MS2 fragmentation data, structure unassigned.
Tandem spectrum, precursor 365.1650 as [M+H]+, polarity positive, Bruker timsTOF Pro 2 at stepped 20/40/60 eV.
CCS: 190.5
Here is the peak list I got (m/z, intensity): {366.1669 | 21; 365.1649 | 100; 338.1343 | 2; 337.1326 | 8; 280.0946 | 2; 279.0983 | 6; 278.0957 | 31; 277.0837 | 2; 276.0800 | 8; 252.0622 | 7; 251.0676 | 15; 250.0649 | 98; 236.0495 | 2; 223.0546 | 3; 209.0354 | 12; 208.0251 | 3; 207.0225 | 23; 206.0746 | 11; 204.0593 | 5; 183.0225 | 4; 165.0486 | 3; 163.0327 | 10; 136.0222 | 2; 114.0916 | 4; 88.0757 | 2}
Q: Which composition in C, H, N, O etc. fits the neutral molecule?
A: C17H24N4O3S
Q: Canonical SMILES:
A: CCOC(=O)c1sc2nc(C)nc(N3CCN(CCO)CC3)c2c1C
